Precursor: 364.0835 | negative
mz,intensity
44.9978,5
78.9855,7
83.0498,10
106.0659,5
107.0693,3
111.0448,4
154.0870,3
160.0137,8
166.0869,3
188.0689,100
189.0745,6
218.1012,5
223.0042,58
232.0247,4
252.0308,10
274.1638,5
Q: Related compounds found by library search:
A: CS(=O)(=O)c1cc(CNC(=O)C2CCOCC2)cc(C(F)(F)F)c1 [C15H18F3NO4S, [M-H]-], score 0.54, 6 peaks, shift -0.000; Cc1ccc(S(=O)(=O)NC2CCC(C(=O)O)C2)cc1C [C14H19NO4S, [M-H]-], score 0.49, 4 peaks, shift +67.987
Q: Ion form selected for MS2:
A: [M-H]-
Q: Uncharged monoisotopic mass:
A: 365.0909
Q: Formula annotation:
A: C15H18F3NO4S
Q: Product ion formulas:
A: 252.0308 C9H9F3NO2S-, 223.0042 C8H6F3O2S-, 188.0689 C9H9F3N-, 83.0498 C5H7O-, 78.9855 CH3O2S-
Q: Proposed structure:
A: CS(=O)(=O)c1cc(CNC(=O)C2(O)CCCC2)cc(C(F)(F)F)c1
Q: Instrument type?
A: Orbitrap ID-X
Q: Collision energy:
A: NCE 45
